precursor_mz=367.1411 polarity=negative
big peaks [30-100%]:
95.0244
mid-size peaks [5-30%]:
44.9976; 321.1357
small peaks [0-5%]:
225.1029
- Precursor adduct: [M+HCOO]-
- Exact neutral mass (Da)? 322.1430
- Composition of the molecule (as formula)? C18H18N4O2
- Assign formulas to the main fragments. 321.1357 C18H17N4O2-, 225.1029 C14H13N2O-, 95.0244 C4H3N2O-
- Identify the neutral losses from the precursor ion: CH2O2 (formic acid from the adduct) to 321.1357
- Identify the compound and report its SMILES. N#Cc1ccc(C(=O)NC2CCC(Oc3ncccn3)CC2)cc1
- Instrument: Orbitrap ID-X
- Collision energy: NCE 20%
